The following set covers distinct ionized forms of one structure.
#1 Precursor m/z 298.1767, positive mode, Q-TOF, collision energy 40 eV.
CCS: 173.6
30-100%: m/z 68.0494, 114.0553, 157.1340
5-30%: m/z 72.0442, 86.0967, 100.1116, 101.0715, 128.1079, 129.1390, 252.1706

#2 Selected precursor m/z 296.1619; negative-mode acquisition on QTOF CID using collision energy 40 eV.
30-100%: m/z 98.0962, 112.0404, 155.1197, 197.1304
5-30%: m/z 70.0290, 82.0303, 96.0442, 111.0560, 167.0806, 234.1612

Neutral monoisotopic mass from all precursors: 297.1694 from 298.1767 as [M+H]+, 297.1692 from 296.1619 as [M-H]-.
Best-fit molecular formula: C14H23N3O4. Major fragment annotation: from the [M+H]+ precursor, 252.1706 C13H22N3O2+, 157.1340 C8H17N2O+, 128.1079 C7H14NO+, 114.0553 C5H8NO2+, 68.0494 C4H6N+. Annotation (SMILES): CC(C)CN1CCN(C(=O)C2CCC(C(=O)O)N2)CC1=O.
